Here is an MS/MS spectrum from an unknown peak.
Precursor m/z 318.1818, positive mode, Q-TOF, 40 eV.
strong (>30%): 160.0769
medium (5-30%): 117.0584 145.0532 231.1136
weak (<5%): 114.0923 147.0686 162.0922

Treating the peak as [M+H]+ leaves a neutral of 318.1818 - 1.0073 = 317.1745 Da.
Entry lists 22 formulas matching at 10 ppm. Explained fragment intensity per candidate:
C8H25FN7O3P +1.5 ppm, 87%
C17H23N3O3 +1.8 ppm, 100%
C11H24N7O2P +5.1 ppm, 22%
C17H23N3O3 explains the most fragment signal, so it is taken as the formula (+1.8 ppm, 8 rings plus double bonds).
Product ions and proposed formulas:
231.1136 C13H15N2O2+, loss of morpholine (C4H9NO)
162.0922 C10H12NO+, loss of C7H12N2O2
160.0769 C10H10NO+, loss of C7H14N2O2
147.0686 C9H9NO+, loss of C8H15N2O2
145.0532 C9H7NO+, loss of C8H17N2O2
117.0584 C8H7N+, loss of C9H17N2O3
The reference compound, COc1ccc2c(ccn2CC(=O)NCCN2CCOCC2)c1, has the formula C17H23N3O3.
